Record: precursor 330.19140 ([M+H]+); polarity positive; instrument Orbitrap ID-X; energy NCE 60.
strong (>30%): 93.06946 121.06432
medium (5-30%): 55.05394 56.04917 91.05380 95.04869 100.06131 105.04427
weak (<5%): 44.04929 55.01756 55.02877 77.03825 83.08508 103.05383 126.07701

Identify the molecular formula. C17H23N5O2. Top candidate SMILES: O(c1ccccc1)C(C)C(=O)NCc1nnnn1C1CCCCC1.
